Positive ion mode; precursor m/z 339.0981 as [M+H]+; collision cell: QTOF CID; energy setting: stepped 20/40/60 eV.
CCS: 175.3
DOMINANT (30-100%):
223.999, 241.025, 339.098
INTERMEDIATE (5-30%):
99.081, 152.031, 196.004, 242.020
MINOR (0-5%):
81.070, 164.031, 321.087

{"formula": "C16H16F2N2O2S", "fragments": "321.087 C16H15F2N2OS+; 241.025 C10H7F2N2OS+; 223.999 C10H4F2NOS+; 196.004 C9H4F2NS+; 99.081 C6H11O+", "smiles": "CC1(CNC(=O)c2csc(-c3c(F)cccc3F)n2)CCCO1"}
